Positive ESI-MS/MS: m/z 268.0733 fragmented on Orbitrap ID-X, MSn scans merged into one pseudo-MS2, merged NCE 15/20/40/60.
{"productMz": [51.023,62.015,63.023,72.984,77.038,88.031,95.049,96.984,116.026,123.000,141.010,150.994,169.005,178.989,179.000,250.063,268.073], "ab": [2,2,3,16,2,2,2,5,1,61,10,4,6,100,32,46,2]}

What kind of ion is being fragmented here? [M+H]+. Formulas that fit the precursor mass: C13H14ClNO3 (-0.7 ppm), C6H13F4N3O2S (-1.6 ppm), C8H11F2N3O5 (-2.4 ppm), C14H9F4N (-4.1 ppm), C9H15FNO5P (-4.4 ppm); 15 CHNOPSFCl formulas within 5 ppm. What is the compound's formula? C13H14ClNO3. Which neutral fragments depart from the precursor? H2O (water) to 250.063. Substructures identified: amide; alcohol; benzene ring; furan; aryl chloride. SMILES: CC(C)(O)CNC(=O)c1ccc(Cl)c2occc12. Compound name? 7-chloro-N-(2-hydroxy-2-methylpropyl)-1-benzofuran-4-carboxamide.
